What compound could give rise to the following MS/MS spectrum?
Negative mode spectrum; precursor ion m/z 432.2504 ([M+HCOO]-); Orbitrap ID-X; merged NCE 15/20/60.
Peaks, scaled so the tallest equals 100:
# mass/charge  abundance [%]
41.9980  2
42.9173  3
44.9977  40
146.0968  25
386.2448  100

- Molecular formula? C22H33N3O3
- Enter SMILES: CC1OCC(=O)N(Cc2ccccc2)C1C(=O)NC1CC(C)(C)NC(C)(C)C1
